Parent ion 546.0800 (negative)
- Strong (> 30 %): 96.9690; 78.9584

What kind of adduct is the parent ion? [M-H]-. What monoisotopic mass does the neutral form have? 547.0891. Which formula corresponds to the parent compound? C23H20F2N5O5PS. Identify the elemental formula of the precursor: C23H19F2N5O5PS-. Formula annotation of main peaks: 96.9690 H2O4P-; 78.9584 O3P-. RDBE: 16. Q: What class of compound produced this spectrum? Benzene and substituted derivatives / Phenylpropanes. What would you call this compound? Fosravuconazole. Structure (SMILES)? CC(c1nc(-c2ccc(C#N)cc2)cs1)C(Cn1cncn1)(OCOP(=O)(O)O)c1ccc(F)cc1F. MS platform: Orbitrap ID-X. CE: stepped or merged NCE 15/20/60.
